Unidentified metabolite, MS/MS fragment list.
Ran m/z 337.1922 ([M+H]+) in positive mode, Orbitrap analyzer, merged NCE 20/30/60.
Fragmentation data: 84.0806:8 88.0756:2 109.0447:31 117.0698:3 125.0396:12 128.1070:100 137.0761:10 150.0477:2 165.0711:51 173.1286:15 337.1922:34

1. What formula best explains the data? C18H25FN2O3
2. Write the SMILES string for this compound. CC(C)(C(=O)NC1CCCOc2cc(F)ccc21)N1CCOCC1
